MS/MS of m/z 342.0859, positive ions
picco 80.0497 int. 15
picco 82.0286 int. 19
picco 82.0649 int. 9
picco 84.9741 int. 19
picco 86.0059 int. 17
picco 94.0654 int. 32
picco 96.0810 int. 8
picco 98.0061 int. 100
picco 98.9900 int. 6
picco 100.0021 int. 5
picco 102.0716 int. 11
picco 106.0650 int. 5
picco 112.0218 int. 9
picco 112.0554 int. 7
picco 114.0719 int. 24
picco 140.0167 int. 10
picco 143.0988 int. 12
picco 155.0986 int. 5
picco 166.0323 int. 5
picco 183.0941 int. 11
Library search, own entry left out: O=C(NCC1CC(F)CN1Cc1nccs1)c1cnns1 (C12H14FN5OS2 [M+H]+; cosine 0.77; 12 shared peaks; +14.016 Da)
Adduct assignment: [M+H]+
Determine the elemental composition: C13H16FN5OS2
Ion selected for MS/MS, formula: C13H17FN5OS2+
Annotation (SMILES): CN(CC1CC(F)CN1Cc1nccs1)C(=O)c1cnns1
Which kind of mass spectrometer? Bruker timsTOF Pro 2
Energy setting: 60 eV
Collision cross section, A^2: 170.9
